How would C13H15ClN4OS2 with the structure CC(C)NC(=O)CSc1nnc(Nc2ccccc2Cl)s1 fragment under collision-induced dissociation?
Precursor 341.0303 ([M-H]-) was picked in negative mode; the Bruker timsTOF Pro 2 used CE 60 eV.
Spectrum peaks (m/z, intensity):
high, >30%: 151.007, 115.031
mid, 5-30%: 88.019 [C6H2N-]
low, <5%: 64.020 [C4H2N-]
